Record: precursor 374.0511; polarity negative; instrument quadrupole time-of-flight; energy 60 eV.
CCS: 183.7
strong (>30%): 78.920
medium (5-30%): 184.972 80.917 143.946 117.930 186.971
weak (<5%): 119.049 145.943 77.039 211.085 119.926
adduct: [M-H]-
formula: C17H18BrN3O2
fragments: 184.972 C6H6BrN2-, 78.920 Br-
smiles: C1(c2n[nH]c(C(=O)N3CCOC(c4ccccc4)C3)c2Br)CC1
